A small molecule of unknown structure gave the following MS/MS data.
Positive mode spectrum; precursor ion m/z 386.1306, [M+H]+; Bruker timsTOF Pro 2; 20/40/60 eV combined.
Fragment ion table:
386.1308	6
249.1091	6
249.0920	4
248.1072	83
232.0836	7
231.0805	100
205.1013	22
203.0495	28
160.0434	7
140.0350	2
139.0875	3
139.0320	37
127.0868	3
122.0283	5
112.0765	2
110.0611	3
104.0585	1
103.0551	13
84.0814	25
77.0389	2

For [M+H]+ the neutral molecule weighs 386.1306 - 1.0073 = 385.1233.
Mass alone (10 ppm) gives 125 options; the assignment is C17H24ClN3O3S, error +1.6 ppm, RDBE 7.
Can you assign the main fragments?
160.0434 C6H10NO2S+, loss of C11H15ClN2O
139.0875 C7H11N2O+, loss of C10H14ClNO2S
139.0320 C6H7N2S+, loss of C11H18ClNO3
122.0283 C3H8NO2S+, loss of C14H17ClN2O
110.0611 C6H8NO+, loss of C11H17ClN2O2S
103.0551 C8H7+, loss of C9H18ClN3O3S
84.0814 C5H10N+, loss of C12H15ClN2O3S; tetrahydropyridinium (piperidine type)
Cleavage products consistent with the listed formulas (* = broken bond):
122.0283 *N1CCCS1(=O)=O
110.0611 *C(=O)N1CCC(*)CC1
103.0551 *c1ccc(C(*)C)cc1
84.0814 *C1CCN(*)CC1
Result: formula C17H24ClN3O3S, SMILES C(=O)(NC(C)c1ccc(Cl)cc1)N1CCC(N2CCCS2(=O)=O)CC1
